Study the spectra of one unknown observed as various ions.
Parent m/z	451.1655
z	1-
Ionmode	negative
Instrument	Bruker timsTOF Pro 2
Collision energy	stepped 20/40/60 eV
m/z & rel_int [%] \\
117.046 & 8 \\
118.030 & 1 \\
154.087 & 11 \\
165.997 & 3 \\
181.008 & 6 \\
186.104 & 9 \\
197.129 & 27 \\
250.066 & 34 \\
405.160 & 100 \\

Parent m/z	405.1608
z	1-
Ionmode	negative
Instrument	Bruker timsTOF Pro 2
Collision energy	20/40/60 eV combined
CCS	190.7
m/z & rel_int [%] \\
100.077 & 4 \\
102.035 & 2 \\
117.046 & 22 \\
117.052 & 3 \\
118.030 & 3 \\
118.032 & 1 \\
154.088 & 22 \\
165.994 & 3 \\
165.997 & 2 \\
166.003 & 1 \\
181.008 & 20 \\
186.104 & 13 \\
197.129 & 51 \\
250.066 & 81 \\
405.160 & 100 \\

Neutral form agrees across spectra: 406.1673 from 451.1655 as [M+HCOO]-, 406.1681 from 405.1608 as [M-H]-.
Question: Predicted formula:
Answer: C19H26N4O4S
Question: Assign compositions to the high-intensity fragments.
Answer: from the [M-H]- precursor, 197.129 C10H17N2O2-, 181.008 C7H5N2O2S-, 154.088 C8H12NO2-, 100.077 C5H10NO-
Question: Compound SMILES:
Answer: CC(NC(=O)C(C)(C)C)C(=O)N1CCN(S(=O)(=O)c2ccc(C#N)cc2)CC1
